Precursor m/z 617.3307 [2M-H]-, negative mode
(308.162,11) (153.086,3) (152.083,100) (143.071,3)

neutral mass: 309.1689
formula: C15H23N3O4
fragments: 308.162 C15H22N3O4-; 152.083 C7H10N3O-
smiles: COCc1nc(C)cc(NCC(C(=O)O)C2CCOCC2)n1
instrument: Bruker timsTOF Pro 2
collision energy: 60 eV
ccs: 245.9
